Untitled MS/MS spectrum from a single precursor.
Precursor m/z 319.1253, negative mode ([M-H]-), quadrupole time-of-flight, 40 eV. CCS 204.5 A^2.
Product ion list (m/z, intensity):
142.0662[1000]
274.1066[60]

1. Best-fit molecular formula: C20H17FN2O
2. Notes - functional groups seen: amide; benzene ring; pyridine; aryl fluoride
3. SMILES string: Cc1cc(C(=O)NC2CC2c2cccc(F)c2)c2ccccc2n1
4. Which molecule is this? N-[(1R,2S)-2-(3-fluorophenyl)cyclopropyl]-2-methylquinoline-4-carboxamide
